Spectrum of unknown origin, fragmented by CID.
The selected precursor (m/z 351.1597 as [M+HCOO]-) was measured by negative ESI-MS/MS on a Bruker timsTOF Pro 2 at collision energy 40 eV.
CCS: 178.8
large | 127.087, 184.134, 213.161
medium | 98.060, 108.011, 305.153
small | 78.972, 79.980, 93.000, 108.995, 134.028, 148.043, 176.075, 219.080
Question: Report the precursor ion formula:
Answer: C14H27N2O6S-
Question: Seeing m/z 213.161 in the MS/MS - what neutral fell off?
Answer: C3H6O4S
Question: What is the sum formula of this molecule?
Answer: C13H26N2O4S
Question: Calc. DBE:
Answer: 2
Question: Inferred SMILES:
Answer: CCS(=O)(=O)N1CCCC(C(=O)NC(C)(C)CCO)C1
